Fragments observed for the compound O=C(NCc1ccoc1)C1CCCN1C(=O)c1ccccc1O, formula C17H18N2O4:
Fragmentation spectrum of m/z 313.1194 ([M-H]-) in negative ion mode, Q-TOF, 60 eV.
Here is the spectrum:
113.072; 100 / 114.056; 96 / 93.035; 89 / 96.046; 53 / 79.019; 19 / 118.029; 18 / 121.029; 15 / 144.045; 13 / 67.019; 9 / 170.061; 9 / 193.098; 8 / 92.027; 7 / 111.056; 6 / 85.041; 6 / 165.068; 5 / 123.033; 4
